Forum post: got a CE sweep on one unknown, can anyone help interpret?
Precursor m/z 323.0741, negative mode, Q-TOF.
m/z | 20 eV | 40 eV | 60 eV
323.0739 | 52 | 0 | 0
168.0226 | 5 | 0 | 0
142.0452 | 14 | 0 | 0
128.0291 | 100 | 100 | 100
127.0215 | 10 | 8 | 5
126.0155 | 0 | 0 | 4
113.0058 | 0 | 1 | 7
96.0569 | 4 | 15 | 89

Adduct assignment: [M-H]-
Which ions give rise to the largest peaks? 142.0452 C5H8N3S-; 128.0291 C4H6N3S-; 96.0569 C4H6N3-
What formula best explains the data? C14H17ClN4OS
Write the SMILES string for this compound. Cc1cc(C)c(NC(=O)CSc2nnc(C)n2C)c(Cl)c1
